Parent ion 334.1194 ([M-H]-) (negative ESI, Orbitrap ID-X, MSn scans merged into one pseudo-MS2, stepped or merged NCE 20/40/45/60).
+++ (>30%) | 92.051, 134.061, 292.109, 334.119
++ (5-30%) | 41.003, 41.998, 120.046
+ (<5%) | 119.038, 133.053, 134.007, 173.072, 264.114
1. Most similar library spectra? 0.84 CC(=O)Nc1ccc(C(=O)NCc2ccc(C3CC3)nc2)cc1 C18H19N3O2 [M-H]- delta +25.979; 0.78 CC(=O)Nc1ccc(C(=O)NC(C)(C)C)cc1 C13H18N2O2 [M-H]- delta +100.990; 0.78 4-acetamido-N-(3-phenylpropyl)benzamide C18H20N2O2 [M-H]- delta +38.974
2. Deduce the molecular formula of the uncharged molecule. C19H17N3O3
3. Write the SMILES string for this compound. CC(=O)Nc1ccc(C(=O)NCc2cncc(-c3ccco3)c2)cc1
